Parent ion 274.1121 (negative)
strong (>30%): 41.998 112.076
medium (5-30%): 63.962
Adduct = [M-H]-
Formula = C12H21NO4S
Fragments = 112.076 C6H10NO-; 63.962 O2S-; 41.998 CNO-
Smiles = O=C(NS(=O)(=O)CC1CCCCO1)C1CCCC1
Instrument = Orbitrap ID-X
Collision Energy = NCE 60
